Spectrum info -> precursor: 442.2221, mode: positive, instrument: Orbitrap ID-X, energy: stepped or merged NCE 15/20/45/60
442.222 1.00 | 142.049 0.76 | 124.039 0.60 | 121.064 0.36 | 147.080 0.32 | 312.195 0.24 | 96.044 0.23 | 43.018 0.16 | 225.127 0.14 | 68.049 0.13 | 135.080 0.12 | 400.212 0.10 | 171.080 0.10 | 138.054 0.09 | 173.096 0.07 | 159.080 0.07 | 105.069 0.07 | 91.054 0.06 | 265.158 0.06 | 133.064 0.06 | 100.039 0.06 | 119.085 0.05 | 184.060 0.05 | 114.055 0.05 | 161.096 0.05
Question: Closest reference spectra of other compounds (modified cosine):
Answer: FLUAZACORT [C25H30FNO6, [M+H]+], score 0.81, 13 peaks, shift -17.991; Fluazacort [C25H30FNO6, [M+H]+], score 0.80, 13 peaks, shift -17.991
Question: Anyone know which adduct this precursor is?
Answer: [M+H]+
Question: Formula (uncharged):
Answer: C25H31NO6
Question: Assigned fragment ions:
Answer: 312.195 C20H26NO2+, 147.080 C10H11O+, 142.049 C6H8NO3+, 124.039 C6H6NO2+, 121.064 C8H9O+
Question: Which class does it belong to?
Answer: Pregnane steroids
Question: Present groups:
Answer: ester, ketone, alcohol, steroid-type tetracycle
Question: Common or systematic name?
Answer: Deflazacort
Question: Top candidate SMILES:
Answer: CC(=O)OCC(=O)C12N=C(C)OC1CC1C3CCC4=CC(=O)C=CC4(C)C3C(O)CC12C
